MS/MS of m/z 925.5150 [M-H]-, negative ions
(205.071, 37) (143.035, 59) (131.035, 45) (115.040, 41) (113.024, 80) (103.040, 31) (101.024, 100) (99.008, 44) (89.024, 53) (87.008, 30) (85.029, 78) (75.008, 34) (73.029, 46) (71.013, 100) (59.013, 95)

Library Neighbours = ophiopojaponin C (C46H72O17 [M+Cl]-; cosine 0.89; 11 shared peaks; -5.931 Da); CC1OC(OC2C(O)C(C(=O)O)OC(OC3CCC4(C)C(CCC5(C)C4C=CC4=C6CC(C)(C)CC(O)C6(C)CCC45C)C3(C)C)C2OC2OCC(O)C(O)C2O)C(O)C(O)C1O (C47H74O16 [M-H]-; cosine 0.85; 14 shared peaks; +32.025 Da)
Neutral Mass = 926.5239
Formula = C48H78O17
Class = Prenol lipids / Terpene glycosides
Smiles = CC1OC(OC2C(OC3C(OC4CCC5(C)C(CCC6(C)C5CC=C5C7CC(C)(C)CC(O)C7(C)CCC56C)C4(C)C)OC(C(=O)O)C(O)C3O)OC(CO)C(O)C2O)C(O)C(O)C1O
Instrument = Orbitrap ID-X
Collision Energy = NCE 45
